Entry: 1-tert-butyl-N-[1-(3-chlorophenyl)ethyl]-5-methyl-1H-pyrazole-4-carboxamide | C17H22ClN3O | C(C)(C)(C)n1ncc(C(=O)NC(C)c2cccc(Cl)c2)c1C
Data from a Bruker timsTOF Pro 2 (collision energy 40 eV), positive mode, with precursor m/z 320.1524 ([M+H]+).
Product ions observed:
77.0388 / 5
83.0605 / 15
103.0544 / 52
109.0399 / 100
126.0666 / 67
139.0314 / 89
264.0897 / 2
